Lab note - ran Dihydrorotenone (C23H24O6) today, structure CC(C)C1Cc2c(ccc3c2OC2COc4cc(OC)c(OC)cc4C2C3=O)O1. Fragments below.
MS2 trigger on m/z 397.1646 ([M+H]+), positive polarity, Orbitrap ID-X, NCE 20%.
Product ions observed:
over 30% | 397.1644 [C23H25O6+]
5 to 30% | 215.1067 [C14H15O2+]; 192.0781 [C11H12O3+]; 243.1017 [C15H15O3+]
up to 5% | 167.0703 [C9H11O3+]; 369.1690 [C22H25O5+]; 205.0860 [C12H13O3+]; 179.0703 [C10H11O3+]; 341.1017 [C19H17O6+]; 191.1064 [C12H15O2+]
